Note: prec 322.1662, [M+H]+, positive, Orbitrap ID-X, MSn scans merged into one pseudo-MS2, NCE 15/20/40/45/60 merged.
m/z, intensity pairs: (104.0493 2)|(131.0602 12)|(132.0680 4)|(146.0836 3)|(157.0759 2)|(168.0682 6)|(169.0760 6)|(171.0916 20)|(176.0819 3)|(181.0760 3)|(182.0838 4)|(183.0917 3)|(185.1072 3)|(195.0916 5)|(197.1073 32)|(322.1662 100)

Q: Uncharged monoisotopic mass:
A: 321.1590
Q: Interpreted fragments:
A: 197.1073 C13H13N2+; 195.0916 C13H11N2+; 182.0838 C12H10N2+; 171.0916 C11H11N2+; 169.0760 C11H9N2+; 168.0682 C11H8N2+; 132.0680 C8H8N2+; 131.0602 C8H7N2+
Q: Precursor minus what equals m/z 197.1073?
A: C5H7N3O
Q: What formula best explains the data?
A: C18H19N5O
Q: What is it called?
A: 2-[1-(6-methoxypyrimidin-4-yl)piperidin-4-yl]-1,8-naphthyridine
Q: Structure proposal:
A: COc1cc(N2CCC(c3ccc4cccnc4n3)CC2)ncn1
